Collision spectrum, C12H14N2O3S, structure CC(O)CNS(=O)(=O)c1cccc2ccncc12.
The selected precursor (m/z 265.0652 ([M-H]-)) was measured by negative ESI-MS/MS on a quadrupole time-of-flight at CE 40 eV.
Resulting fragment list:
	207.0234 13 C9H7N2O2S-
	192.0131 3 C9H6NO2S-
	144.0458 32
	143.0619 100
	128.0506 95 C9H6N-
